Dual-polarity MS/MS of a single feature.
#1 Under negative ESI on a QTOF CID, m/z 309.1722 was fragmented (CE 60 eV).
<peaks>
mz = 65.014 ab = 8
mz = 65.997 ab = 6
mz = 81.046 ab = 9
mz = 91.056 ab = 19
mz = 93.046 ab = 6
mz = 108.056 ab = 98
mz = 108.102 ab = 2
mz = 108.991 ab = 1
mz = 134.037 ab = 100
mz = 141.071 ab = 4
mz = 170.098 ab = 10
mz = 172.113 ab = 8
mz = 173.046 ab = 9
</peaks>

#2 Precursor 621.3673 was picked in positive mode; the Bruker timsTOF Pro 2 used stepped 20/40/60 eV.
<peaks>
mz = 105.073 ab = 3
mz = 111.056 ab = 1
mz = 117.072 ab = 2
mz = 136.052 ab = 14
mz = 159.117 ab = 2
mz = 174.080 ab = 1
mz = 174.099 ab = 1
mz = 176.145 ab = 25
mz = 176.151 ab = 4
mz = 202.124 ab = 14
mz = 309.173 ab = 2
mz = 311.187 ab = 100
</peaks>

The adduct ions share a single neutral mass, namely 310.1795 from 309.1722 as [M-H]-, 310.1800 from 621.3673 as [2M+H]+.
- what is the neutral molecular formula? C18H22N4O
- Assign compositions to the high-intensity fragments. from the [2M+H]+ precursor, 311.187 C18H23N4O+; 202.124 C13H16NO+; 176.145 C12H18N+; 136.052 C6H6N3O+
- What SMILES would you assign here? Cc1ccccc1C1CCN(C(=O)Nc2ccnnc2C)CC1
